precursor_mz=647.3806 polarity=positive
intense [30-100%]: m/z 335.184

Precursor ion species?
[2M+Na]+
Anyone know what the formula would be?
C18H24N4O
Product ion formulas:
335.184 C18H24N4NaO+
MS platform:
Bruker timsTOF Pro 2
Which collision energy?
20/40/60 eV combined
CCS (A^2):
248.2
